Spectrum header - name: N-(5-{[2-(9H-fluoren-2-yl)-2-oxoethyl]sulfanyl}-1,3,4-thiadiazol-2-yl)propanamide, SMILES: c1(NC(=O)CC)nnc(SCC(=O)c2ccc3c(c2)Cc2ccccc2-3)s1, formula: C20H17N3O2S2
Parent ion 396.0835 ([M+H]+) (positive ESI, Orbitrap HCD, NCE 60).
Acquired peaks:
70.040,24
98.035,66
102.012,36
165.071,23
167.087,15
179.086,100
193.066,61
211.059,31
